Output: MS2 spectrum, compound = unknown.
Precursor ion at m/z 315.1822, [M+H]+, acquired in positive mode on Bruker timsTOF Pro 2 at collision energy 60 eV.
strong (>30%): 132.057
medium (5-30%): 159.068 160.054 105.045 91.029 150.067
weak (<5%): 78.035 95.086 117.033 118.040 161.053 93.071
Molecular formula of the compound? C17H22N4O2
Inferred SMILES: Cn1cnc2c(C(=O)N3CCOC4(CCCCC4)C3)ccnc21
